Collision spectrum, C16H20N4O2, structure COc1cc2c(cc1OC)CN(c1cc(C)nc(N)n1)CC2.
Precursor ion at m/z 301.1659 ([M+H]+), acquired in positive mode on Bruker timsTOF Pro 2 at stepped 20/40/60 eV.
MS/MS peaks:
67.0293|4;105.0701|3 <C8H9+>;108.0559|15 <C5H6N3+>;124.0747|2;125.0825|4 <C5H9N4+>;133.0651|2 <C9H9O+>;137.0826|56 <C6H9N4+>;146.0728|3 <C8H8N3+>;165.0911|3 <C10H13O2+>;177.0911|3 <C11H13O2+>;243.1237|3 <C13H15N4O+>;256.1311|2;257.1394|6 <C14H17N4O+>;285.1350|35 <C15H17N4O2+>;301.1667|100 <C16H21N4O2+>
Collision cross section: 177.8
